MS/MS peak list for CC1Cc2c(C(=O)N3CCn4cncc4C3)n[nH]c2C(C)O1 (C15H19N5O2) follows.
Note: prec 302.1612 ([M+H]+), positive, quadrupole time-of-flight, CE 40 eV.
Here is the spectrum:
81.045	22	C4H5N2+
124.088	27	C6H10N3+
135.056	52	C7H7N2O+
178.098	3	C9H12N3O+
179.083	100	C9H11N2O2+
222.125	3	C11H16N3O2+
258.136	2	C13H16N5O+
302.161	6	C15H20N5O2+
